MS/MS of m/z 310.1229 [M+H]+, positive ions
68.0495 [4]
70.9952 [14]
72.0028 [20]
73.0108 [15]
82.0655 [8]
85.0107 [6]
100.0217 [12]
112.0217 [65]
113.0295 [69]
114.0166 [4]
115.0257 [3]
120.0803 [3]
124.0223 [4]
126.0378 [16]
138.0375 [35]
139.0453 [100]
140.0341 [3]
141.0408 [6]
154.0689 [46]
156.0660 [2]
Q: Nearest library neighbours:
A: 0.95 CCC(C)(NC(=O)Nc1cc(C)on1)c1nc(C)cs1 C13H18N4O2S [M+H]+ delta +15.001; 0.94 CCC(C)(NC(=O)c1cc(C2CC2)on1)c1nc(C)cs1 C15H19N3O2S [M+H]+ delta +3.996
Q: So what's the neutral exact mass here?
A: 309.1147
Q: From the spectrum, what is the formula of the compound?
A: C14H19N3O3S
Q: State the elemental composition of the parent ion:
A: C14H20N3O3S+
Q: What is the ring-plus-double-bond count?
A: 7
Q: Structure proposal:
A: CCOc1cc(C(=O)NC(C)(CC)c2nc(C)cs2)on1
Q: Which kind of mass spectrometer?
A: Bruker timsTOF Pro 2
Q: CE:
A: 60 eV
Q: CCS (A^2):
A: 175.3
